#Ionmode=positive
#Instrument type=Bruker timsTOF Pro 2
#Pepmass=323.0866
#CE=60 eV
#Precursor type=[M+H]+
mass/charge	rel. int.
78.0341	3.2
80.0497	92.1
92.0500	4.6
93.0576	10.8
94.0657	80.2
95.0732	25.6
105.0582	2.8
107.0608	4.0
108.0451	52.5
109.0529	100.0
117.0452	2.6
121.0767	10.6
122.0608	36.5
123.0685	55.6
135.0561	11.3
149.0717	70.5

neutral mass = 322.0787
formula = C15H15FN2O3S
fragments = 107.0608 C6H7N2+; 95.0732 C6H9N+; 94.0657 C6H8N+; 93.0576 C6H7N+; 92.0500 C6H6N+; 80.0497 C5H6N+; 78.0341 C5H4N+
groups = sulfonamide; benzene ring; pyridine; aryl fluoride
smiles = C1COc2ncc(C)cc2N1S(=O)(=O)c1cc(F)ccc1C
